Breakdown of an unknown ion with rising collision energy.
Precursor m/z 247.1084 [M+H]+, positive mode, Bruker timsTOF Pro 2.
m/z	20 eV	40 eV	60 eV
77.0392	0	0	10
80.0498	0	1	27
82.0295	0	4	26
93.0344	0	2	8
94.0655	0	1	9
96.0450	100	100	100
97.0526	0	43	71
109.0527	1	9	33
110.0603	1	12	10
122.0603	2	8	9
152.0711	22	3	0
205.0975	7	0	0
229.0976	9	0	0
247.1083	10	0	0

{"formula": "C13H14N2O3", "smiles": "CC(=O)Nc1ccc(OCc2ncc(C)o2)cc1"}
